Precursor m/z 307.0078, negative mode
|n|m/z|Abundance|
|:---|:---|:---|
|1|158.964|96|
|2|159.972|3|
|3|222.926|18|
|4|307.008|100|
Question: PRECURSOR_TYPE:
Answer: [M-H]-
Question: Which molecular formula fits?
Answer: C11H14Cl2N2O2S
Question: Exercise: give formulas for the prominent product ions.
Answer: 222.926 C6H3Cl2NO2S-, 158.964 C6H3Cl2N-
Question: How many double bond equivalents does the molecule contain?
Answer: 5
Question: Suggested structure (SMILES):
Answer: O=S(=O)(Nc1ccc(Cl)c(Cl)c1)N1CCCCC1
Question: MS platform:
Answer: Orbitrap ID-X
Question: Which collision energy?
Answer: stepped or merged NCE 20/45/60
